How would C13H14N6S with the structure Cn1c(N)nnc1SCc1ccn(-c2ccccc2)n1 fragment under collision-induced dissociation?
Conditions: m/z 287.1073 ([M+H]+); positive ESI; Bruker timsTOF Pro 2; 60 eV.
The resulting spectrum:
77.039(100) "C6H5+"; 89.039(17); 90.046(13);
103.055(37); 104.050(14); 116.050(43);
117.058(60); 128.053(16); 130.066(66);
155.061(10) "C10H7N2+"; 156.068(13) "C10H8N2+"; 157.076(33) "C10H9N2+"
